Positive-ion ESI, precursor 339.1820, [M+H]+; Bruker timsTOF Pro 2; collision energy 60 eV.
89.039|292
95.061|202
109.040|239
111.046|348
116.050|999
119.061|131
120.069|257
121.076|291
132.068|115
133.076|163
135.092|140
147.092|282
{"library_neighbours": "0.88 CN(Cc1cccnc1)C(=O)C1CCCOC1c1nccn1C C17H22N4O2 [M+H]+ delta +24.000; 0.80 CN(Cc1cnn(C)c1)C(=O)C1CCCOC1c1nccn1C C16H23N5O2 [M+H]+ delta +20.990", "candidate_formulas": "C19H22N4O2 (+1.3 ppm), C15H27FO7 (+1.9 ppm), C14H23ClN8 (+3.9 ppm); 39 CHNOPSFCl formulas within 10 ppm", "formula": "C19H22N4O2", "fragments": "147.092 C9H11N2+; 121.076 C7H9N2+; 116.050 C8H6N+; 111.046 C6H7O2+; 89.039 C7H5+", "smiles": "CN(Cc1ccc(C#N)cc1)C(=O)C1CCCOC1c1nccn1C"}
